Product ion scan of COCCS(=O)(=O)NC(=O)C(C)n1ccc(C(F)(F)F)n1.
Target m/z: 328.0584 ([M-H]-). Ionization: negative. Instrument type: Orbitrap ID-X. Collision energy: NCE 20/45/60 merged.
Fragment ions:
41.998 <34>; 79.981 <3>
105.996 <3>; 135.017 <39>
138.022 <4>; 160.007 <3>
206.054 <3>; 296.032 <12>
328.058 <100>
